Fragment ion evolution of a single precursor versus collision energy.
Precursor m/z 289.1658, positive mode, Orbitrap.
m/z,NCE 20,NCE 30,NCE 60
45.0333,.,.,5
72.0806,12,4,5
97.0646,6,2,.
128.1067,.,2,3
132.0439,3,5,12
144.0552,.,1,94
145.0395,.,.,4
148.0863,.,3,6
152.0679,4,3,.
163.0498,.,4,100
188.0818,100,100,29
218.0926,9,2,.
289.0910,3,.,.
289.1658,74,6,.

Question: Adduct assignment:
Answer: [M+H]+
Question: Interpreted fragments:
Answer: 188.0818 C10H10N3O+; 144.0552 C8H6N3+; 72.0806 C4H10N+
Question: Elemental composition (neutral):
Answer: C15H20N4O2
Question: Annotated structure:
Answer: CC1COCCN1CCNC(=O)c1cn2ccccc2n1
